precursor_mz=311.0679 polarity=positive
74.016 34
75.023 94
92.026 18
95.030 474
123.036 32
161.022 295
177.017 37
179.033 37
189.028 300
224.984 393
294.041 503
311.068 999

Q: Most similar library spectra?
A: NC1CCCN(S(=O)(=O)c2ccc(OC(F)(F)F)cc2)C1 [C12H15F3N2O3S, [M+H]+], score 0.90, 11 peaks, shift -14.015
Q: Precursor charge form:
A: [M+H]+
Q: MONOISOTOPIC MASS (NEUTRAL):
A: 310.0599
Q: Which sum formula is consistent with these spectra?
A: C11H13F3N2O3S
Q: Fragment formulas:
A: 294.041 C11H11F3NO3S+; 224.984 C7H4F3O3S+; 161.022 C7H4F3O+
Q: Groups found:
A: primary amine; sulfonamide; benzene ring; pyrrolidine; trifluoromethyl
Q: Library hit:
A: (3S)-1-[4-(trifluoromethoxy)benzenesulfonyl]pyrrolidin-3-amine
Q: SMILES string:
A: N1(S(=O)(=O)c2ccc(OC(F)(F)F)cc2)CCC(N)C1
Q: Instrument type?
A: Bruker timsTOF Pro 2
Q: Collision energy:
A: stepped 20/40/60 eV
